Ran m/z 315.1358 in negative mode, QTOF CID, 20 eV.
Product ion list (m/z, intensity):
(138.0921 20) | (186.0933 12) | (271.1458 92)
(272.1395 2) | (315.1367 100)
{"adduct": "[M-H]-", "formula": "C17H20N2O4", "rdbe": "9", "groups": "carboxylic acid, amide, benzene ring, piperidine", "smiles": "O=C(O)c1cccc(C(=O)N2CCC(NC(=O)C3CC3)CC2)c1"}
